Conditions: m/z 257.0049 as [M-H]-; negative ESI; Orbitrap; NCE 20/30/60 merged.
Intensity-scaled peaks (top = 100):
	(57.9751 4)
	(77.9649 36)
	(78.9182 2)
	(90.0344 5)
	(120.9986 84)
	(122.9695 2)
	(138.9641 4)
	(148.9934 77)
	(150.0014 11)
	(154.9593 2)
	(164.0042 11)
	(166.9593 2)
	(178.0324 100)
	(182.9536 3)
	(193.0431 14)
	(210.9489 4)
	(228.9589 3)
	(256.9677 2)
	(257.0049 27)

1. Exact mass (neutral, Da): 258.0133
2. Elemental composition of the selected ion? C9H9N2O3S2-
3. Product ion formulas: 178.0324 C9H8NOS-, 148.9934 C7H3NOS-, 120.9986 C6H3NS-
4. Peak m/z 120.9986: C6H3NS-
5. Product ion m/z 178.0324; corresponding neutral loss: HNO2S
6. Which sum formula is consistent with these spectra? C9H10N2O3S2
7. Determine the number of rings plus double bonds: 6
8. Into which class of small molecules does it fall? Organoheterocyclic compounds / Benzothiazoles
9. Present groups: sulfonamide; benzene ring; thiazole
10. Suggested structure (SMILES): CCOc1ccc2nc(S(N)(=O)=O)sc2c1
11. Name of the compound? ethoxzolamide
